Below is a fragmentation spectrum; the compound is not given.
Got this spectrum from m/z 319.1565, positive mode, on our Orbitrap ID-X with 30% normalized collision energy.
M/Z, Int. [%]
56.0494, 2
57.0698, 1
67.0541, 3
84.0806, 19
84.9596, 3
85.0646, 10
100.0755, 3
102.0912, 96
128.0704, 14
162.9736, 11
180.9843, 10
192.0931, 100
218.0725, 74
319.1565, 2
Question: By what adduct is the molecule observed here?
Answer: [M+H]+
Question: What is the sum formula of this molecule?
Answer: C16H19FN4O2
Question: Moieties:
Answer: alcohol, urea, benzene ring, pyrrolidine, pyrazole, aryl fluoride
Question: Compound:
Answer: N-[5-(4-fluorophenyl)-1-methyl-1H-pyrazol-3-yl]-2-(hydroxymethyl)pyrrolidine-1-carboxamide
Question: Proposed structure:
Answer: Cn1nc(NC(=O)N2CCCC2CO)cc1-c1ccc(F)cc1
